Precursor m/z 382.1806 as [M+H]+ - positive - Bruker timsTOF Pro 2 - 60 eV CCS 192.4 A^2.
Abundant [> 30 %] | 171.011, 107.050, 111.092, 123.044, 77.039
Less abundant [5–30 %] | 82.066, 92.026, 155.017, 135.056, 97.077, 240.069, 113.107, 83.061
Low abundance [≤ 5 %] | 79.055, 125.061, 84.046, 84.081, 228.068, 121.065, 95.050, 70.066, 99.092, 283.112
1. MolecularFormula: C18H27N3O4S
2. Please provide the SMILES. COc1ccc(S(=O)(=O)N2CCCN(CC(=O)N3CCCC3)CC2)cc1
